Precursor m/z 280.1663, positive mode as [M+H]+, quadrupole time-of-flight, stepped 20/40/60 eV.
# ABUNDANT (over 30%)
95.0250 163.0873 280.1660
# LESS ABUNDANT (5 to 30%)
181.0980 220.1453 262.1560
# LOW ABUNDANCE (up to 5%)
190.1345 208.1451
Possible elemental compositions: C14H21N3O3 (+2.6 ppm), C12H18FN7 (-6.3 ppm), C14H21F4N (-7.1 ppm); 11 CHNOPSFCl formulas within 10 ppm. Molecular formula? C14H21N3O3. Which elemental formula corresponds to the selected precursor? C14H22N3O3+. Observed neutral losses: H2O (water) to 262.1560, C2H4O2 (acetic acid) to 220.1453. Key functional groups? carboxylic acid, amide, pyrazole. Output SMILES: c1cn(C2CCCC2)nc1C(=O)N(CC)CCC(=O)O.
